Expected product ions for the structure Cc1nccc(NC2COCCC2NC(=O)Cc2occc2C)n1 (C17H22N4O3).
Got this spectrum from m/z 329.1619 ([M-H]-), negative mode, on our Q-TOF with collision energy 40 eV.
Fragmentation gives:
<peaks>
107.0614 : 3 C6H7N2-
108.0574 : 9 C5H6N3-
108.0647 : 3
134.0718 : 22 C7H8N3-
160.0875 : 9 C9H10N3-
207.1254 : 100 C10H15N4O-
233.1027 : 11 C11H13N4O2-
</peaks>
Collision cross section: 190.5
